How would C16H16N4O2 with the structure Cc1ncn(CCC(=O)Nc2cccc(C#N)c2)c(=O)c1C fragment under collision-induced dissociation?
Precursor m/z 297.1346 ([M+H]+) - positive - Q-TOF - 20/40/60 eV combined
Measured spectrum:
major (over 30%) at m/z 125.0717 297.1349 117.0454.
moderate (5 to 30%) at m/z 145.0404 179.0820 102.0345 98.0606 173.0714 90.0346.
minor (up to 5%) at m/z 145.0770 119.0607 70.0655.
